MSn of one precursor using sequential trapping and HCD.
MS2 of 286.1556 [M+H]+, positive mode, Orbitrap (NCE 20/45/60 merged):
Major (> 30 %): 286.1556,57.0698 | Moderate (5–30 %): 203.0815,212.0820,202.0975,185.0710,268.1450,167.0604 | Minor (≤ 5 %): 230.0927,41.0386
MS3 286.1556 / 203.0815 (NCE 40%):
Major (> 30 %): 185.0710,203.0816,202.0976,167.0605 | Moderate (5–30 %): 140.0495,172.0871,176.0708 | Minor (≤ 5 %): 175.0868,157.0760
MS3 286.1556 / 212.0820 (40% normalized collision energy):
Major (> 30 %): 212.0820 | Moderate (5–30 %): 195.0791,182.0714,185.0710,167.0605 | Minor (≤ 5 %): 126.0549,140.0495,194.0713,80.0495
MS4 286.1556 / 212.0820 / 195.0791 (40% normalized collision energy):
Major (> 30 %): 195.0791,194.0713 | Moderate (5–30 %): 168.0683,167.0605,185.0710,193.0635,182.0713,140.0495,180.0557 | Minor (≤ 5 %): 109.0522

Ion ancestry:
C16H20N3O2+, minus C4H10O gives C12H10N3O+, minus HO gives C12H9N3+
Chemical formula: C16H19N3O2
Structure, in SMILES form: CC(C)(C)C(=O)Nc1ccc(-c2cc(CO)ccn2)cn1
